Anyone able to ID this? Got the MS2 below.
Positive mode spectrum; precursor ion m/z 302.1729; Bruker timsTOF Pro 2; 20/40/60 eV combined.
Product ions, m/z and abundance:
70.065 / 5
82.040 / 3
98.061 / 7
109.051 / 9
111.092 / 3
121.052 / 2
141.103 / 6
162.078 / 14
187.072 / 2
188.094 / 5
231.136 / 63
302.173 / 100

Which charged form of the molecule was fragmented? [M+H]+
Molecular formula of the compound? C14H19N7O
2D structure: CN1CCC(N2CCN(c3cncc4ncnn34)CC2)C1=O
